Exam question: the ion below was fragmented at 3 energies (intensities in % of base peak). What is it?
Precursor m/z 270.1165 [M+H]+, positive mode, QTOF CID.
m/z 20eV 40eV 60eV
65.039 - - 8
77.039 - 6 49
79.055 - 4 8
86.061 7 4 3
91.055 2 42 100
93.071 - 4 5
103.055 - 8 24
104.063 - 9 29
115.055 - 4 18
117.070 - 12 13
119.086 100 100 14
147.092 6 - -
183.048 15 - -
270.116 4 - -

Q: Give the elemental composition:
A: C13H19NO3S
Q: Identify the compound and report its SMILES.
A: Cc1cc(C)c(S(=O)(=O)N2CCOCC2)c(C)c1
